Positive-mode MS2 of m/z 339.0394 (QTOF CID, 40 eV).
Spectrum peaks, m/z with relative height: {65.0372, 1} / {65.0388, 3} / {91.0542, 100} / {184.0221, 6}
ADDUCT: [M+Na]+
CANDIDATE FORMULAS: C13H11F3N2O2S (+2.7 ppm), C14H10FN4O2P (-7.5 ppm), C12H9N6O3P (+8.9 ppm); 82 CHNOPSFCl formulas within 10 ppm
FORMULA: C13H11F3N2O2S
DIAGNOSTIC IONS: 91.0542 = benzyl/tropylium
RDBE: 8
SMILES: O=S(=O)(Cc1ccccc1)Nc1cccc(C(F)(F)F)n1
NAME: 1-phenyl-N-[6-(trifluoromethyl)pyridin-2-yl]methanesulfonamide
